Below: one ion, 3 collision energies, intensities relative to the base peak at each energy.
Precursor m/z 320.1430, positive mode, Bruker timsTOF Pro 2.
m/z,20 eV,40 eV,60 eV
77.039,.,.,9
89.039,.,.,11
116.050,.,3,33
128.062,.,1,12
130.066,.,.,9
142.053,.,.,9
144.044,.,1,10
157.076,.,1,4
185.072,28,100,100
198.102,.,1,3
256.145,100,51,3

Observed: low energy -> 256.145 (C15H18N3O+) base peak; high energy -> 185.072 (C11H9N2O+) base peak.
Q: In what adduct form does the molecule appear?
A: [M+H]+
Q: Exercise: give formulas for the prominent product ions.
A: 256.145 C15H18N3O+; 185.072 C11H9N2O+
Q: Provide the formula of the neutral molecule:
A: C16H21N3O2S
Q: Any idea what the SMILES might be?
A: S(C)(=O)CC(C)N(C)C(=O)c1cn(-c2ccccc2)nc1C
